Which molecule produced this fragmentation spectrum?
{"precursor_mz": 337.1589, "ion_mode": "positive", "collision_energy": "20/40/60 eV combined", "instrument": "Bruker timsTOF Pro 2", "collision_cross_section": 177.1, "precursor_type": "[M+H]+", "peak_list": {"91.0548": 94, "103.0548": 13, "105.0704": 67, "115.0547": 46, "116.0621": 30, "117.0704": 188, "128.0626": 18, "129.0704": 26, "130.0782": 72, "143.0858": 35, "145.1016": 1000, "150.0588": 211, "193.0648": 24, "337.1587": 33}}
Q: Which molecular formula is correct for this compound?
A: C17H24N2O3S
Q: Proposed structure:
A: CC1CS(=O)(=O)CCN1C(=O)NC1CCCCc2ccccc21
Q: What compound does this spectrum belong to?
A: 3-methyl-1,1-dioxo-N-{6,7,8,9-tetrahydro-5H-benzo[7]annulen-5-yl}-1lambda6-thiomorpholine-4-carboxamide
